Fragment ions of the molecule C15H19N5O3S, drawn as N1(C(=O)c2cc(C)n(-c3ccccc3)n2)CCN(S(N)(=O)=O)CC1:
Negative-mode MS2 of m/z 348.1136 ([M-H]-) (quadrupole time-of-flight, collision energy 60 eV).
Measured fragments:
{77.9663:40 [NO2S-]  78.9742:10 [HNO2S-]  79.9817:6 [H2NO2S-]  116.0509:100}
Collision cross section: 185.8
